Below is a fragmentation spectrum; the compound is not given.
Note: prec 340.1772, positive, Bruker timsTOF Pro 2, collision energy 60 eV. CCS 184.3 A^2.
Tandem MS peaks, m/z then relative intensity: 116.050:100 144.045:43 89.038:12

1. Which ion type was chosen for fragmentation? [M+H]+
2. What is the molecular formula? C18H21N5O2
3. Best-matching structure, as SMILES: Cn1cnnc1C1CC(O)C(CNC(=O)c2ccc3cc[nH]c3c2)C1
